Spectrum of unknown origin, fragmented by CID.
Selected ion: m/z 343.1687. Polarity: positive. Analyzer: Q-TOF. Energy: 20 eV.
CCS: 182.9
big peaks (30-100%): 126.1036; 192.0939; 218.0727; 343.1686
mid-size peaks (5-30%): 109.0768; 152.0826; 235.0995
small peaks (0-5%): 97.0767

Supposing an [M+H]+ ion, M works out to 343.1687 - 1.0073 = 342.1614 Da.
10 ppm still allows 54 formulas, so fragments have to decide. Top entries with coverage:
C19H23ClN4 +0.9 ppm, 100%
C15H24FN4O2P -2.0 ppm, 100%
C9H21ClF2N10 +2.0 ppm, 100%
C17H19FN6O +2.9 ppm, 100%
C9H23FN8O3S +4.8 ppm, 100%
Fragment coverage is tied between C17H19FN6O and C19H23ClN4; the assignment is C17H19FN6O (+2.9 ppm, RDBE 11).
Here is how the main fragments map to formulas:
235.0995 C11H12FN4O+, loss of C6H8N2
218.0727 C11H9FN3O+, loss of C6H11N3
192.0939 C10H11FN3+, loss of C7H9N3O
152.0826 C7H10N3O+, loss of C10H10FN3
126.1036 C6H12N3+, loss of C11H8FN3O
Which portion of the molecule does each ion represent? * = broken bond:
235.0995 *NC(=O)Nc1cc(C)n(-c2cccc(F)c2)n1
218.0727 *C(=O)Nc1cc(C)n(-c2cccc(F)c2)n1
192.0939 *Nc1cc(C)n(-c2cccc(F)c2)n1
152.0826 *C(=O)NCCc1ccnn1C
Conclusion: 3-[1-(3-fluorophenyl)-5-methyl-1H-pyrazol-3-yl]-1-[2-(1-methyl-1H-pyrazol-5-yl)ethyl]urea, C17H19FN6O, Cc1cc(NC(=O)NCCc2ccnn2C)nn1-c1cccc(F)c1.
